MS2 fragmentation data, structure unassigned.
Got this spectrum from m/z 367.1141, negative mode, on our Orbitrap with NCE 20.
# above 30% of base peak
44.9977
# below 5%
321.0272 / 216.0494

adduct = [M+HCOO]-
neutral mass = 322.1154
formula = C14H13F3N6
groups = pyridine; trifluoromethyl
name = N-methyl-N-[2-(pyridin-4-yl)ethyl]-3-(trifluoromethyl)-[1,2,4]triazolo[4,3-b]pyridazin-6-amine
smiles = c1cnccc1CCN(C)c1ccc2nnc(C(F)(F)F)n2n1
